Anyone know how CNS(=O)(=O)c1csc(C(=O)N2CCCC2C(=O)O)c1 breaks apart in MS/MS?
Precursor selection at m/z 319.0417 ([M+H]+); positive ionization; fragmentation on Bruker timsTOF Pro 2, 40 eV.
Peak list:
m/z;RelativeIntensity [%]
68.0491;10
70.0650;6
78.0341;5
82.9949;43
98.9904;4
110.9913;5
112.0224;9
126.9851;8
174.9529;36
176.9484;3
203.9792;100
205.9756;12
